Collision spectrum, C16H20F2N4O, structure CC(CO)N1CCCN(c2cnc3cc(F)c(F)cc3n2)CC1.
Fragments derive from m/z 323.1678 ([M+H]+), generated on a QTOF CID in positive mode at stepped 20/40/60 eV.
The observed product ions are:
strong (>30%): 165.026 194.053 222.084 323.168
medium (5-30%): 114.092 116.107 167.042 181.055 208.068
